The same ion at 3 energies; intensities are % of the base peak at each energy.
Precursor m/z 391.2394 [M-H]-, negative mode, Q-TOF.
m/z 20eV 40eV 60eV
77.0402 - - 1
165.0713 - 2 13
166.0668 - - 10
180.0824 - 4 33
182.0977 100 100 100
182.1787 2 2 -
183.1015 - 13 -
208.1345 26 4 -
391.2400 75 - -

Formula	C25H32N2O2
Smiles	CC(C)(C)NC(=O)CC1(C(=O)Nc2ccccc2Cc2ccccc2)CCCC1
